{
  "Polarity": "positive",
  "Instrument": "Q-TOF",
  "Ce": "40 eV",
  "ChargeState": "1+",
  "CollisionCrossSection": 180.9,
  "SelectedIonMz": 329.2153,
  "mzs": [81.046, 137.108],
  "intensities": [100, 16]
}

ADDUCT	[M+H]+
CANDIDATE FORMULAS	C11H24N10O2 (-1.1 ppm), C16H26F2N4O (+1.7 ppm), C9H29N8O3P (-6.1 ppm), C15H28N4O4 (-9.2 ppm); 19 CHNOPSFCl formulas within 10 ppm
FORMULA	C16H26F2N4O
NAME	(2S)-1-[(1-tert-butyl-1H-pyrazol-4-yl)methyl]-N-(2,2-difluoroethyl)piperidine-2-carboxamide
SMILES	CC(C)(C)n1cc(CN2CCCCC2C(=O)NCC(F)F)cn1
